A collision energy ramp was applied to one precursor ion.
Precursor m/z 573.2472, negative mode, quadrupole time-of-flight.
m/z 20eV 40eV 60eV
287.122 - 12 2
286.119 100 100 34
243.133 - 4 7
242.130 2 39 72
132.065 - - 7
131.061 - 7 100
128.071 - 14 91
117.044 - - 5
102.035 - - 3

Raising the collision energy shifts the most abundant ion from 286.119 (C15H16N3O3-) to 131.061 (C8H7N2-).
Note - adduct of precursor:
[2M-H]-
Formula:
C15H17N3O3
Top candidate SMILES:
CC1CN(C(=O)Cn2ncc3ccccc32)CC1C(=O)O
So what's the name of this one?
(3S,4S)-1-[2-(1H-indazol-1-yl)acetyl]-4-methylpyrrolidine-3-carboxylic acid
